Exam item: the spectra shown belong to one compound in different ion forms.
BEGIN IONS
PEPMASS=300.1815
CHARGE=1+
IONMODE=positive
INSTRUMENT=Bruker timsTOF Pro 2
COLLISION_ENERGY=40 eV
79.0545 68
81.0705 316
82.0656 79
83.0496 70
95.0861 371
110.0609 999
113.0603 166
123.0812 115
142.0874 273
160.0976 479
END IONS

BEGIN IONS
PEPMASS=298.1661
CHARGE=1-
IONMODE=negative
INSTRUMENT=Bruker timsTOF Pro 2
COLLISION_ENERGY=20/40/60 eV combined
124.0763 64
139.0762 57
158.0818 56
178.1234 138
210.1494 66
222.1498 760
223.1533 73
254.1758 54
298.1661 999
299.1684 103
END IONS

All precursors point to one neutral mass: 299.1742 from 300.1815 as [M+H]+; 299.1734 from 298.1661 as [M-H]-.
Anyone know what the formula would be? C15H25NO5
Key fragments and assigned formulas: from the [M-H]- precursor, 222.1498 C13H20NO2-; 210.1494 C12H20NO2-; 178.1234 C11H16NO-; 139.0762 C8H11O2-; 124.0763 C7H10NO-
Output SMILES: COCC1(C(=O)O)CCN(C(=O)CCC2CCC(C)O2)C1
